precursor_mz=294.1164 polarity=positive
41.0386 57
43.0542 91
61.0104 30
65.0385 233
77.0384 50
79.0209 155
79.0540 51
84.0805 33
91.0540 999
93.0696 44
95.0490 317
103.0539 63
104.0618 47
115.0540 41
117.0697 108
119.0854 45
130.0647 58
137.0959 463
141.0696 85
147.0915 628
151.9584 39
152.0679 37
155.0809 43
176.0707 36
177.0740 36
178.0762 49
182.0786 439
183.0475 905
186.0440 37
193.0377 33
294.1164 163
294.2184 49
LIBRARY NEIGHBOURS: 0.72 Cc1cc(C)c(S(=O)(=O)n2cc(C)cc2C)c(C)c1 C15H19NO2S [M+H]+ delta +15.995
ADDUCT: [M+H-H2O]+
FORMULA: C15H21NO4S
FRAGMENTS: 183.0475 C9H11O2S+, 117.0697 C9H9+, 95.0490 C6H7O+, 91.0540 C7H7+, 65.0385 C5H5+
SMILES: CC(C)c1ccc(S(=O)(=O)NC2CCC(C(=O)O)C2)cc1
INSTRUMENT: Orbitrap ID-X, MSn scans merged into one pseudo-MS2
COLLISION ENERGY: merged NCE 20/30/40/60
